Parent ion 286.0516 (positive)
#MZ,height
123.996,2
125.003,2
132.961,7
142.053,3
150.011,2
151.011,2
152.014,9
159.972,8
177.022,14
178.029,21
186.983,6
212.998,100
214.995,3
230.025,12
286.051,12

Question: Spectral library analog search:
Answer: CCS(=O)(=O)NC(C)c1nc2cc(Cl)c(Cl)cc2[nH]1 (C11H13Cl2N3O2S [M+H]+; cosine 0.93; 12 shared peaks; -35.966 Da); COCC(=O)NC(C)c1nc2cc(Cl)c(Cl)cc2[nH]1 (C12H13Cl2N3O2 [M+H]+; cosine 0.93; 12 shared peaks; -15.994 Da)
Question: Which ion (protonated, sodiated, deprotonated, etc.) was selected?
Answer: [M+H]+
Question: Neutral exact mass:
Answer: 285.0436
Question: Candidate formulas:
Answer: C15H8FNO4 (+2.1 ppm), C12H13Cl2N3O (+2.7 ppm), C13H10F3NOS (+2.8 ppm), C10H9ClFN5O2 (+5.1 ppm), C16H9F2NS (+6.8 ppm); 46 CHNOPSFCl formulas within 10 ppm
Question: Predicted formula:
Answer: C12H13Cl2N3O
Question: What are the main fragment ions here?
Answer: 230.025 C9H10Cl2N3+, 212.998 C9H7Cl2N2+, 177.022 C9H6ClN2+
Question: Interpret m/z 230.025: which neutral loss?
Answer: C3H4O
Question: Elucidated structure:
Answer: CCC(=O)NC(C)c1nc2cc(Cl)c(Cl)cc2[nH]1
Question: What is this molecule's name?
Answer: N-[1-(5,6-dichloro-1H-1,3-benzodiazol-2-yl)ethyl]propanamide
Question: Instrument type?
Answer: Bruker timsTOF Pro 2
Question: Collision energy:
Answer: 20/40/60 eV combined
Question: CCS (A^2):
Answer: 165.4
